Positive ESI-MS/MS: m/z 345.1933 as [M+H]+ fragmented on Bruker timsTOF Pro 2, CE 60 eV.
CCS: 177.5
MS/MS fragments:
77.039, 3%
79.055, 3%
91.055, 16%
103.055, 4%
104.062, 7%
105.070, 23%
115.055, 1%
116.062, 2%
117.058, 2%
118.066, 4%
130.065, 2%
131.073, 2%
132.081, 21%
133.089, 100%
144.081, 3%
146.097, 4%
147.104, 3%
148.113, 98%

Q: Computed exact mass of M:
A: 344.1848
Q: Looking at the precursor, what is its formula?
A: C18H25N4O3+
Q: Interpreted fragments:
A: 148.113 C10H14N+; 133.089 C9H11N+; 132.081 C9H10N+; 105.070 C8H9+; 91.055 C7H7+
Q: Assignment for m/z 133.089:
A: C9H11N+
Q: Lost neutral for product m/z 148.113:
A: C8H11N3O3
Q: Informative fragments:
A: 91.055 = benzyl/tropylium
Q: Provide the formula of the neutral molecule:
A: C18H24N4O3
Q: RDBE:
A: 9
Q: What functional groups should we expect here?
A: amide; tertiary amine; benzene ring; morpholine
Q: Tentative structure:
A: Cc1nnc(C2CN(C(=O)C(Cc3ccccc3)N(C)C)CCO2)o1
